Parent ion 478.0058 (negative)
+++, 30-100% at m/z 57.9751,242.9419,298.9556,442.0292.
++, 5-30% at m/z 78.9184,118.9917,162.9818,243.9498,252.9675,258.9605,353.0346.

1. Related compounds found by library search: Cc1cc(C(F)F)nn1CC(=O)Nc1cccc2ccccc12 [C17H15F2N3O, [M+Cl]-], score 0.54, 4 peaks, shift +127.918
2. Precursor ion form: [M+Cl]-
3. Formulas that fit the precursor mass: C11H10F4N7O6P (-0.5 ppm), C15H15Cl2F4N5S (+0.6 ppm), C14H22Cl2F3NO3S2 (-1.4 ppm), C20H15Cl2N5OS (-2.3 ppm), C10H17F3N3O9PS (-2.5 ppm); 163 CHNOPSFCl formulas within 5 ppm
4. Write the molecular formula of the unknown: C20H15Cl2N5OS
5. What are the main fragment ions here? 442.0292 C20H14Cl2N5OS-; 57.9751 CNS-
6. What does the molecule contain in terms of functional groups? amide, thioether, benzene ring, aryl chloride
7. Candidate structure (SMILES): Nn1c(SCC(=O)Nc2ccc3ccccc3c2)nnc1-c1ccc(Cl)c(Cl)c1
8. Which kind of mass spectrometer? Orbitrap ID-X
9. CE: stepped or merged NCE 15/20/60
